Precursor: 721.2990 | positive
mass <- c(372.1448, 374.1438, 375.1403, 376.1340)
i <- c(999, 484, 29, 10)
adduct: [2M+Na]+
formula: C18H24ClN3O2
fragments: 372.1448 C18H24ClN3NaO2+
instrument: Bruker timsTOF Pro 2
collision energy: 20 eV
ccs: 276.1
